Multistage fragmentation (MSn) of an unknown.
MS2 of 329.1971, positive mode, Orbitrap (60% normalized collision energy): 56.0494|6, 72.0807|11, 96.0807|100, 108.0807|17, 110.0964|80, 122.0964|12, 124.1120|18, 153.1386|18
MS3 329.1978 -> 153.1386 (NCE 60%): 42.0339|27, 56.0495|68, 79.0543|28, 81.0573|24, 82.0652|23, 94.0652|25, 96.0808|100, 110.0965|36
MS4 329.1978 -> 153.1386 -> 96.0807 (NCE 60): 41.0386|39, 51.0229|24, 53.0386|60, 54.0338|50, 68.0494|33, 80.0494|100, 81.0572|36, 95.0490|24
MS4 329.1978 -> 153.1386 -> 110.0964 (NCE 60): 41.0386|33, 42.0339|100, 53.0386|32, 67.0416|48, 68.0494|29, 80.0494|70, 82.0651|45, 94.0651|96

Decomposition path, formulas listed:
C18H25N4O2+ -(C9H8N2O2)-> C9H17N2+ -(C3H7N)-> C6H10N+
C18H25N4O2+ -(C9H8N2O2)-> C9H17N2+ -(C2H5N)-> C7H12N+
What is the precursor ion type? [M+H]+
What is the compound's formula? C18H24N4O2
Molecular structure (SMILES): n1oc(C(C)N2CCC3(CCNC3)C2)nc1-c1ccc(OC)cc1
